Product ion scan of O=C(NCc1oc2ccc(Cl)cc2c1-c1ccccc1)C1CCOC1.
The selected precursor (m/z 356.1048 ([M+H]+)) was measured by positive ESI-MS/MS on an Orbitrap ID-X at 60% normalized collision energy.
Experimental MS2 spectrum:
peak_mz = { 71.0488, 99.0437, 177.0697, 178.0774, 205.0646, 206.0724, 213.0463, 241.0412 };
height = { 4, 2, 4, 100, 8, 13, 6, 2 };
annotation = ["C4H7O+", "C5H7O2+", "C14H9+", "C14H10+", "C15H9O+", "C12H13ClN+", "C14H10Cl+", "C15H10ClO+"]
